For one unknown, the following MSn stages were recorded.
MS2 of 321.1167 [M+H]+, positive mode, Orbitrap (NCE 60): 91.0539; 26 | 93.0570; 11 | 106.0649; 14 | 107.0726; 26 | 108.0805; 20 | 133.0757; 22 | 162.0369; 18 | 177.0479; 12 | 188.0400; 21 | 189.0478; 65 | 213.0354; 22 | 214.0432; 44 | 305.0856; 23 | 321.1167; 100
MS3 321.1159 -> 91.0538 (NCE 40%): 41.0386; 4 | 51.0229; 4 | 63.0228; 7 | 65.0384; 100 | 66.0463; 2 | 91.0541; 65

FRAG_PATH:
C18H17N4S+ -(C11H10N4S)-> C7H7+
Q: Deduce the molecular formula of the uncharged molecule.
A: C18H16N4S
Q: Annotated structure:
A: Cc1cccc(Nc2ncnc3c2sc2c(C)cc(C)nc23)c1
